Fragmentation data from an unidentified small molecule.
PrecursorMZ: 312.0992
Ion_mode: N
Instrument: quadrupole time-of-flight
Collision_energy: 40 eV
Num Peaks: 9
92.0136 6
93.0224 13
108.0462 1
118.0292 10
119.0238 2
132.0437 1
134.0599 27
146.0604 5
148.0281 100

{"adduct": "[M-H]-", "precursor_ion": "C16H14N3O4-", "formula": "C16H15N3O4", "groups": "alcohol, aniline nitrogen, benzene ring, furan", "smiles": "OCC1CN(Cc2nc(-c3ccco3)no2)c2ccccc2O1"}
